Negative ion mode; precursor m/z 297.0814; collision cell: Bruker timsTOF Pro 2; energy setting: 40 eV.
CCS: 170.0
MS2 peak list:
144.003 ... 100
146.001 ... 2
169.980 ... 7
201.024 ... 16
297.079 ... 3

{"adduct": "[M-H]-", "candidate_formulas": "C7H15F5N4OS (0.0 ppm), C14H16ClFN2O2 (+0.8 ppm), C7H13ClF2N8O (+6.0 ppm), C20H11FN2 (-6.5 ppm); 44 CHNOPSFCl formulas within 10 ppm", "formula": "C14H16ClFN2O2", "fragments": "201.024 C8H7ClFN2O-, 144.003 C6H4ClFN-", "smiles": "O=C(CN1CCCCCC1=O)Nc1ccc(F)c(Cl)c1"}
